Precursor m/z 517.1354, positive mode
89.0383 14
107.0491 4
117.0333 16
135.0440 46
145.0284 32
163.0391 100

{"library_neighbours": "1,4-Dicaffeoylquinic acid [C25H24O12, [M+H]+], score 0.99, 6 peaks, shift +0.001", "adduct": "[M+H]+", "neutral_mass": "516.1268", "formula": "C25H24O12", "groups": "carboxylic acid, ester, phenol, alcohol, benzene ring", "name": "Cynarin", "smiles": "O=C(C=Cc1ccc(O)c(O)c1)OC1CC(OC(=O)C=Cc2ccc(O)c(O)c2)(C(=O)O)CC(O)C1O", "reported_from": "Echinacea angustifolia, Cynara cardunculus, Echinacea purpurea, Xanthium strumarium and others", "instrument": "Orbitrap ID-X", "collision_energy": "NCE 60%"}
